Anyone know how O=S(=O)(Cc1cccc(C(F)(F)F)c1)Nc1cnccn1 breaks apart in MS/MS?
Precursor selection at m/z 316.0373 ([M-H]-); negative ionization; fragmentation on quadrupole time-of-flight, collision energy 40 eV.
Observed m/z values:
s (> 30 %): m/z 92.026 [C4H2N3-]	93.033	145.027 [C7H4F3-]
m (5–30 %): m/z 94.041 [C4H4N3-]	156.994
w (≤ 5 %): m/z 189.016
